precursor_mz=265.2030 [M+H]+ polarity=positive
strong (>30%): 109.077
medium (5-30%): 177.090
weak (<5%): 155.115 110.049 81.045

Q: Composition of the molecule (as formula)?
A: C14H24N4O
Q: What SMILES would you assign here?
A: CCn1cc(CN2CCN(C(C)=O)CC2(C)C)cn1
Q: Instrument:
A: Bruker timsTOF Pro 2
Q: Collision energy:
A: 20 eV
Q: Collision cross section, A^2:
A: 164.8
